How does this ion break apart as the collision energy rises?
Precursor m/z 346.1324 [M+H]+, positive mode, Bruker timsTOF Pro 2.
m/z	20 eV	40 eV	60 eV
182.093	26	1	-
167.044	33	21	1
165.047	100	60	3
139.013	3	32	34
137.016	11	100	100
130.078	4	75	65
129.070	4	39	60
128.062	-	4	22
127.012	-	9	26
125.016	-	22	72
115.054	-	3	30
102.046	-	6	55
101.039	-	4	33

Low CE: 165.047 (C10H10Cl+) most intense. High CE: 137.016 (C8H6Cl+) most intense.
fragments: 165.047 C10H10Cl+, 137.016 C8H6Cl+, 130.078 C10H10+, 129.070 C10H9+, 128.062 C10H8+, 125.016 C7H6Cl+, 115.054 C9H7+, 102.046 C8H6+
formula: C18H20ClN3O2
smiles: C1(c2noc(CCC(=O)NC3(c4ccc(Cl)cc4)CCC3)n2)CC1
name: N-[1-(4-chlorophenyl)cyclobutyl]-3-(3-cyclopropyl-1,2,4-oxadiazol-5-yl)propanamide
